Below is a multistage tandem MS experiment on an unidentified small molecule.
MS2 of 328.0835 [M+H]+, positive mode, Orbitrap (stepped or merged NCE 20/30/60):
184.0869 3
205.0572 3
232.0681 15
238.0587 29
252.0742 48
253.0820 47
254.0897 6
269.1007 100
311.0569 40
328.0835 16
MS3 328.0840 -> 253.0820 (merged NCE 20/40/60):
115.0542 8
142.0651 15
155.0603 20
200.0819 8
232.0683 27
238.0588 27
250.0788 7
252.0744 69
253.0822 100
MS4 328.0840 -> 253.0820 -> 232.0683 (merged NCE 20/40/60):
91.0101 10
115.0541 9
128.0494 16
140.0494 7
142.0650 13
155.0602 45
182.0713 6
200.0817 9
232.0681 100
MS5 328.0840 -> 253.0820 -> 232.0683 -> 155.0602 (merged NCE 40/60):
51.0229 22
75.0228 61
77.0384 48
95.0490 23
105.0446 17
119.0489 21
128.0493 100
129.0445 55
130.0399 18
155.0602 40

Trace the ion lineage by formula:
C13H13F3N5S+ -(CH3N2S)-> C12H10F3N3+ -(FH2)-> C12H8F2N3+
- What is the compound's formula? C13H12F3N5S
- In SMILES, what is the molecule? Cc1cccc(-c2cc(C(F)(F)F)nc(NNC(N)=S)n2)c1
